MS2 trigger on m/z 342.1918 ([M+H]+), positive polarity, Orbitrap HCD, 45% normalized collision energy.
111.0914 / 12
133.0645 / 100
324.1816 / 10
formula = C18H23N5O2
smiles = CCc1ccc(C(=O)NCc2nc(OC)nc(N3CCCC3)n2)cc1
